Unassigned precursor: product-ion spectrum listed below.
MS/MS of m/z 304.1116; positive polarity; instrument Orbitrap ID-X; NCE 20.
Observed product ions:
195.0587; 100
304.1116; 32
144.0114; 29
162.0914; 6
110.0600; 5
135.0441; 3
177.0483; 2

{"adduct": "[M+H]+", "precursor_ion": "C15H18N3O2S+", "formula": "C15H17N3O2S", "rdbe": "9", "groups": "amide; pyridine; pyrrolidine; thiazole", "smiles": "n1c(C(=O)N2CCC(Oc3ccc(C)cn3)C2)csc1C"}
